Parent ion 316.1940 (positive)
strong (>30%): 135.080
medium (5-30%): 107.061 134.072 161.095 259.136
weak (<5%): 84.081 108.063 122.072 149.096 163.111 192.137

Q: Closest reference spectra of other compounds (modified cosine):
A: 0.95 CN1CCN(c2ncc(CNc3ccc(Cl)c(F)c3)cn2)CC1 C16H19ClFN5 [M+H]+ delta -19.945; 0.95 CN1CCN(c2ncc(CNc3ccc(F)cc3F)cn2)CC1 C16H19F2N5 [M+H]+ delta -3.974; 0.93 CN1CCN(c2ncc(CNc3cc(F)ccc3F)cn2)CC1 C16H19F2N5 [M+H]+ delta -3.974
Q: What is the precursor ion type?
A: [M+H]+
Q: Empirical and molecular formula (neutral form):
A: C17H22FN5
Q: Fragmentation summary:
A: 259.136 C14H16FN4+; 161.095 C9H11N3+; 135.080 C7H9N3+; 134.072 C7H8N3+; 122.072 C6H8N3+
Q: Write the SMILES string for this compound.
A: Cc1ccc(F)c(NCc2cnc(N3CCN(C)CC3)nc2)c1
Q: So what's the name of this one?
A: 2-fluoro-5-methyl-N-{[2-(4-methylpiperazin-1-yl)pyrimidin-5-yl]methyl}aniline
Q: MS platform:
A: Bruker timsTOF Pro 2
Q: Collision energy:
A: 40 eV
Q: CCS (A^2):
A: 186.0
